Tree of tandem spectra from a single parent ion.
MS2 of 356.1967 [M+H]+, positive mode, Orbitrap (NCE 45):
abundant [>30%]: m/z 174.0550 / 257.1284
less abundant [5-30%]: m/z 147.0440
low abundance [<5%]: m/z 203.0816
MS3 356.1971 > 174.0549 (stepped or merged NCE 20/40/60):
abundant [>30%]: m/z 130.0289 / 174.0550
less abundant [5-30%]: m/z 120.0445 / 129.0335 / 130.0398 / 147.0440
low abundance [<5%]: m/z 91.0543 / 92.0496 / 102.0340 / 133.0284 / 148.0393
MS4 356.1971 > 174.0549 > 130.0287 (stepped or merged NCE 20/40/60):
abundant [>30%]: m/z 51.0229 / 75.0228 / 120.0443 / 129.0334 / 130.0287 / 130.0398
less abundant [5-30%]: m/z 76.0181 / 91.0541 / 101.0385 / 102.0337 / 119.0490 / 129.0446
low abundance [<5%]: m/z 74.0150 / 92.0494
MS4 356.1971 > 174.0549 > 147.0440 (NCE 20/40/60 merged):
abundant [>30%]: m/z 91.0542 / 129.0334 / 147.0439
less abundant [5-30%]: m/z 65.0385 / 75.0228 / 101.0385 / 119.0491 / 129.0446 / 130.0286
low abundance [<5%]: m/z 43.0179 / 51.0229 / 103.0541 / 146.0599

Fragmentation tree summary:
C20H26N3O3+ -(C10H18N2O)-> C10H8NO2+ -(C2H4O)-> C8H4NO+
C20H26N3O3+ -(C10H18N2O)-> C10H8NO2+ -(CHN)-> C9H7O2+
{"formula": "C20H25N3O3", "smiles": "O=C1c2ccccc2C(=O)N1CCN1CCCC(N2CCCCC2=O)C1", "name": "2-(2-{2-oxo-[1,3'-bipiperidin]-1'-yl}ethyl)-2,3-dihydro-1H-isoindole-1,3-dione"}
